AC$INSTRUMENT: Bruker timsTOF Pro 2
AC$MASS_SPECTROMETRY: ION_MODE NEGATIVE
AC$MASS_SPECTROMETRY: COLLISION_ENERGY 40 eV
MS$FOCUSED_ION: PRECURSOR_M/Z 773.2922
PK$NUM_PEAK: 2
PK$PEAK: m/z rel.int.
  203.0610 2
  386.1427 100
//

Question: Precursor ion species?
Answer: [2M-H]-
Question: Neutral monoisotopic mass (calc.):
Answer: 387.1495
Question: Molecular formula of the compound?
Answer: C22H18FN5O
